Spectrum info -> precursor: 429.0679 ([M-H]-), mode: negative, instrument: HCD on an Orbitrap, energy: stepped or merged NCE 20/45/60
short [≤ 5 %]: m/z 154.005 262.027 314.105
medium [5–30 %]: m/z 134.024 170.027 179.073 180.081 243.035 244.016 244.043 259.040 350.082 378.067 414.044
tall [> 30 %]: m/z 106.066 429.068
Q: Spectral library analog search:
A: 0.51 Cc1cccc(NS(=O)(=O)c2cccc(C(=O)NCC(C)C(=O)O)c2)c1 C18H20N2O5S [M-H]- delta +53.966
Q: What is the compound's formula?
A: C21H19ClN2O4S
Q: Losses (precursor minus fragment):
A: CH3 (a methyl radical) to 414.044
Q: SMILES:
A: c1(S(=O)(=O)Nc2cccc(C)c2)cc(C(=O)Nc2ccc(OC)cc2)ccc1Cl
Q: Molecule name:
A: 4-chloro-N-(4-methoxyphenyl)-3-(3-toluidinosulfonyl)benzamide
